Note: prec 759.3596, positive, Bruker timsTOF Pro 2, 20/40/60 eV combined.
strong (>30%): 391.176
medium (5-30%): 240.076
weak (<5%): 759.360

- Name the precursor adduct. [2M+Na]+
- Formula: C20H24N4O3
- Write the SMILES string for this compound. C1CCCC2C1CC(C(=O)O)N2C(=O)Cc1nnn(-c2ccccc2)c1C
